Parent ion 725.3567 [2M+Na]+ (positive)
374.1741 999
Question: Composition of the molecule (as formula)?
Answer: C22H25NO3
Question: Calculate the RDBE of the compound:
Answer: 11
Question: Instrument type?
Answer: Bruker timsTOF Pro 2
Question: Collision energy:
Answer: stepped 20/40/60 eV
Question: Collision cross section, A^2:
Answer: 270.2
